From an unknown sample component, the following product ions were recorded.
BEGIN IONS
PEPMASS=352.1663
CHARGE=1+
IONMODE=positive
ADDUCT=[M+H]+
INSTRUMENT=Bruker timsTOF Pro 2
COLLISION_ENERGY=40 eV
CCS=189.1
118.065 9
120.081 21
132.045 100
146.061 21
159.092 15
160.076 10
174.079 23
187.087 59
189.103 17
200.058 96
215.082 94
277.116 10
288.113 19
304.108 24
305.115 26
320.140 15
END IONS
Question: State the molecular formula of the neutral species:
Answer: C20H21N3O3
Question: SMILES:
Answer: COCc1cccc(NC(=O)c2cn(C)nc2-c2ccccc2OC)c1
Question: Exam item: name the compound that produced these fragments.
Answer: N-[3-(methoxymethyl)phenyl]-3-(2-methoxyphenyl)-1-methyl-1H-pyrazole-4-carboxamide
